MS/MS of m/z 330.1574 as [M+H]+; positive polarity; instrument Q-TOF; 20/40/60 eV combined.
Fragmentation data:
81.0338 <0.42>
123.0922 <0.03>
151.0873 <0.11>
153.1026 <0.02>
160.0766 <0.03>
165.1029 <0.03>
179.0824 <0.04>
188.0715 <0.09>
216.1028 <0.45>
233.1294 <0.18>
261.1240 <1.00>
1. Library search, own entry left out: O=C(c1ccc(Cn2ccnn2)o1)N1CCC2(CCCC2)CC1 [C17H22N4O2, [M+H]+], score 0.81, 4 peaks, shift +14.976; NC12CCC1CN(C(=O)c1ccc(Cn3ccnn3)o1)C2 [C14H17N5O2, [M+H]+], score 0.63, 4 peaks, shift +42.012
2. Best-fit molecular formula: C16H19N5O3
3. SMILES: CN1CC2C(CCCN2C(=O)c2ccc(Cn3ccnn3)o2)C1=O
